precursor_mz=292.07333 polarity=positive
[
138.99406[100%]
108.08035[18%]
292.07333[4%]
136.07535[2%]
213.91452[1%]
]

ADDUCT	[M+H]+
CANDIDATE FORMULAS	C15H14ClNO3 (-0.6 ppm), C13H10FN3O4 (+1.8 ppm), C10H11F2N3O5 (-2.1 ppm), C11H12F3N3OS (+2.5 ppm), C10H14ClF4NO2 (+3.9 ppm); 24 CHNOPSFCl formulas within 5 ppm
FORMULA	C15H14ClNO3
FRAGMENTS	138.99406 C7H4ClO+, 108.08035 C7H10N+
GROUPS	carboxylic acid, ketone, benzene ring, aryl chloride
SMILES	Cc1cc(CC(=O)O)n(C)c1C(=O)c1ccc(Cl)cc1
NAME	zomepirac
INSTRUMENT	Orbitrap ID-X
COLLISION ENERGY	NCE 20%
